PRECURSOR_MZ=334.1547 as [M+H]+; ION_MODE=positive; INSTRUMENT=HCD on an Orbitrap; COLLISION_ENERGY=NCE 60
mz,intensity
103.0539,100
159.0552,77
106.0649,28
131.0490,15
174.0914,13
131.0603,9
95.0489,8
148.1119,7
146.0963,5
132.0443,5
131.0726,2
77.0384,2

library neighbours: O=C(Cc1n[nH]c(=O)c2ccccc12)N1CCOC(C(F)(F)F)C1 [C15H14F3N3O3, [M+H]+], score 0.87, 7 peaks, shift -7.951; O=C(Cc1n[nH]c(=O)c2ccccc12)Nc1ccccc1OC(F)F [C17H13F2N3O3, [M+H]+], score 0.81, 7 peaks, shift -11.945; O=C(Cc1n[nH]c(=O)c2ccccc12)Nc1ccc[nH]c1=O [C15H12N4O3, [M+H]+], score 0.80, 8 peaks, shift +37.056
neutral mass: 333.1477
formula: C20H19N3O2
smiles: CC1Cc2ccccc2N(C(=O)Cc2n[nH]c(=O)c3ccccc23)C1
